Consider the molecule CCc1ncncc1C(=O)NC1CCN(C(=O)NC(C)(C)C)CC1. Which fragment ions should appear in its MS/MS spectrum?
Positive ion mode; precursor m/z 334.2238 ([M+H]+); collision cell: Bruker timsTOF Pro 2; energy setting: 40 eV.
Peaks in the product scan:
over 30%: 135.056 [C7H7N2O+] / 84.081 [C5H10N+]
5 to 30%: 261.135 [C13H17N4O2+] / 235.156 [C12H19N4O+] / 218.129 [C12H16N3O+] / 152.083 [C7H10N3O+] / 107.061 [C6H7N2+]
up to 5%: 82.065 [C5H8N+]
